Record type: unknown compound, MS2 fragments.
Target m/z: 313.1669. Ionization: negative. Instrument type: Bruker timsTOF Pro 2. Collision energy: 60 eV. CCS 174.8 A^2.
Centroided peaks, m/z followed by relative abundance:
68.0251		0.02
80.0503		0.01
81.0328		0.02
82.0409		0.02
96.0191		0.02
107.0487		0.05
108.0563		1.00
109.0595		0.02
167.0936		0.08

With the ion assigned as [M-H]-, the free molecule has mass 313.1669 + 1.0073 = 314.1742.
formula_candidates=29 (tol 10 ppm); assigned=C17H22N4O2; error=-0.3 ppm; rdbe=9
The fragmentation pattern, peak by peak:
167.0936 C7H11N4O-, loss of C10H10O
108.0563 C5H6N3-, loss of C12H15NO2
Structural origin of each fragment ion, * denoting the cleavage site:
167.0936 *NCC1CCC(c2ncn[nH]2)O1
108.0563 *CCC(*)c1ncn[nH]1
The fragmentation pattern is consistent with Cc1ccc(C)c(CC(=O)NCC2CCC(c3ncn[nH]3)O2)c1, formula C17H22N4O2.
